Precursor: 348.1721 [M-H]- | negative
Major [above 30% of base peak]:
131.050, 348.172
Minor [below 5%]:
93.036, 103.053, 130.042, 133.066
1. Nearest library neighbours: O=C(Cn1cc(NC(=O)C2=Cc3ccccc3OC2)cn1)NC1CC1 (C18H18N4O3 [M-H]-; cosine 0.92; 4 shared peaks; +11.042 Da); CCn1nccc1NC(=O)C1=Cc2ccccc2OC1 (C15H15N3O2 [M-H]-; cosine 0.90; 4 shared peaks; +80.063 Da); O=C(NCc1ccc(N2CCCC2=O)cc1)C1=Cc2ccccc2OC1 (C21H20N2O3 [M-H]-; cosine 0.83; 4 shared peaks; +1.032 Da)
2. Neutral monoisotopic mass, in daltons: 349.1790
3. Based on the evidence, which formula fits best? C21H23N3O2
4. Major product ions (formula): 131.050 C9H7O-, 103.053 C8H7-
5. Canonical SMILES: c1ccc2c(c1)C=C(C(=O)NCc1ccc(N3CCCCC3)nc1)CO2
6. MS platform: Bruker timsTOF Pro 2
7. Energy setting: 20/40/60 eV combined
8. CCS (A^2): 199.7
